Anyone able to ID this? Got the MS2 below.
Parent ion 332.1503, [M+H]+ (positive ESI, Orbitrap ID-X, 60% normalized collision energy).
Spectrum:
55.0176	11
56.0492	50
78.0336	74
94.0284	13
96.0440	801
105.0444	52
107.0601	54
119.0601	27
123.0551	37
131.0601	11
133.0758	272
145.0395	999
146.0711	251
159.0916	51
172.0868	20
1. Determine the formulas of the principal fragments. 159.0916 C10H11N2+; 146.0711 C8H8N3+; 145.0395 C8H5N2O+; 133.0758 C8H9N2+; 56.0492 C3H6N+
2. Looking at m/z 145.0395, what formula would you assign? C8H5N2O+
3. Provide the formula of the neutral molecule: C19H17N5O
4. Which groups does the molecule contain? aniline nitrogen, benzene ring, pyridine, imidazole, pyrimidine
5. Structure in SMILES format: Cc1nc2ccccc2n1C1CN(c2cc(=O)n3ccccc3n2)C1
